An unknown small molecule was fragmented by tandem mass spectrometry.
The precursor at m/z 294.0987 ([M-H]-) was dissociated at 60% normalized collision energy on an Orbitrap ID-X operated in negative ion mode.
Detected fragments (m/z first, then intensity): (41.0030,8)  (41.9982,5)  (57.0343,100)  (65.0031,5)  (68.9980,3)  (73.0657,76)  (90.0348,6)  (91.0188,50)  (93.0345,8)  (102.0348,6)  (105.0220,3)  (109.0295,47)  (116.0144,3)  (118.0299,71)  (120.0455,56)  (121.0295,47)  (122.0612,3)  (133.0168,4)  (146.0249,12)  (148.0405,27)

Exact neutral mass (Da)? 295.1056
Annotated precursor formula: C14H16NO6-
Dominant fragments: 148.0405 C8H6NO2-, 121.0295 C7H5O2-, 120.0455 C7H6NO-, 118.0299 C7H4NO-, 109.0295 C6H5O2-, 91.0188 C6H3O-, 73.0657 C4H9O-, 57.0343 C3H5O-
Which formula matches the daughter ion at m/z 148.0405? C8H6NO2-
Single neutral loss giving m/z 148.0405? C6H10O4
What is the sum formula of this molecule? C14H17NO6
Calc. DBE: 7
Moieties: carboxylic acid, carbamate, benzene ring
Translate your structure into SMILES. c1c(C(NC(=O)OC(C)(C)C)C(=O)O)ccc2c1OCO2
